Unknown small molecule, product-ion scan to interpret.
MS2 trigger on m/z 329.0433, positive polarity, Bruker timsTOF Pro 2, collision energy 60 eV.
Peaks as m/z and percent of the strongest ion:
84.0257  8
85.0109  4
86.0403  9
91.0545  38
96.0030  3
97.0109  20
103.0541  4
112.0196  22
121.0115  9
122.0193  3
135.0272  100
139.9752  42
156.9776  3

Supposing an [M+H]+ ion, M works out to 329.0433 - 1.0073 = 328.0360 Da.
The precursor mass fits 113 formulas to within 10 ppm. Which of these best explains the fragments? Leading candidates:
C10H14F2N2O4S2 -0.9 ppm, 100%
C8H8F4N6O2S -1.6 ppm, 100%
C9H10F2N2O9 +1.8 ppm, 100%
C13H13FN2O3S2 +2.6 ppm, 100%
C10H9ClF4N4O2 +3.1 ppm, 100%
Both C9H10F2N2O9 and C13H13FN2O3S2 rationalize the MS/MS pattern to the same extent, and the correct formula is C13H13FN2O3S2 (+2.6 ppm, RDBE 8).
Fragment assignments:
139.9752 C6H4S2+, loss of C7H10FN2O3
112.0196 C5H3FNO+, loss of C8H11NO2S2
97.0109 C5H5S+, loss of C8H9FN2O3S
86.0403 C4H5FN+, loss of C9H9NO3S2
85.0109 C4H5S+, loss of C9H9FN2O3S
84.0257 C4H3FN+, loss of C9H11NO3S2
Fragments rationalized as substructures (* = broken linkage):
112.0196 *C(=O)c1cc(F)c[nH]1
86.0403 *c1cc(F)c[nH]1
85.0109 *c1ccsc1*
84.0257 *c1cc(F)c[nH]1
Output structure CC1CC(NC(=O)c2cc(F)c[nH]2)c2ccsc2S1(=O)=O, formula C13H13FN2O3S2.
